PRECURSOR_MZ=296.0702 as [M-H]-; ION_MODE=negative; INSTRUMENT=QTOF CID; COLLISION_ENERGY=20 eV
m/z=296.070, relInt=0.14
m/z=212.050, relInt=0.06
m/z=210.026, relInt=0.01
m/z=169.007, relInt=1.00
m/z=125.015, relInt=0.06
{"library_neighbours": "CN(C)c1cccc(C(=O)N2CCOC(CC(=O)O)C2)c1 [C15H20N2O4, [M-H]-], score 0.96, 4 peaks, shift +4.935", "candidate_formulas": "C15H11F4NO (-0.7 ppm), C9H13F2N3O6 (+0.8 ppm), C14H16ClNO4 (+2.3 ppm), C8H16F4NO4P (+7.3 ppm); 47 CHNOPSFCl formulas within 10 ppm", "formula": "C14H16ClNO4", "smiles": "Cc1c(Cl)cccc1C(=O)N1CCOC(CC(=O)O)C1"}
